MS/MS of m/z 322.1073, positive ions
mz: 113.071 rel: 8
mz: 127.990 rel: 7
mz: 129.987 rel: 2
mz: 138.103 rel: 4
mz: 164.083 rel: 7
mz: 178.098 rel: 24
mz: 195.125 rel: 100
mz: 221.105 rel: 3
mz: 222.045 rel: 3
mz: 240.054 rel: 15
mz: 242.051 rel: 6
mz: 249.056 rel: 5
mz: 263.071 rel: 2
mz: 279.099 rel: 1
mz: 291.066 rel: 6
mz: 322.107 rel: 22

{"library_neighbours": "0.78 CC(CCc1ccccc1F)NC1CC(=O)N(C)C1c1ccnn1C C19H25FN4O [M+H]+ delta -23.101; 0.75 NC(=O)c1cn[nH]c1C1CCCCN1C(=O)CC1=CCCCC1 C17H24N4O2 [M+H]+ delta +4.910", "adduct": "[M+H]+", "candidate_formulas": "C8H20FN3O7S (-1.8 ppm), C12H15N7O2S (-2.4 ppm), C14H16ClN5O2 (+2.4 ppm), C14H18F3NO2S (-3.1 ppm), C11H20Cl2F3N3 (+4.3 ppm); 61 CHNOPSFCl formulas within 10 ppm", "formula": "C14H16ClN5O2", "groups": "amide, lactam, pyrazole, aryl chloride", "smiles": "CN1C(=O)CC(NC(=O)c2cc(Cl)c[nH]2)C1c1ccnn1C", "instrument": "Bruker timsTOF Pro 2", "collision_energy": "20 eV", "ccs": "181.5"}
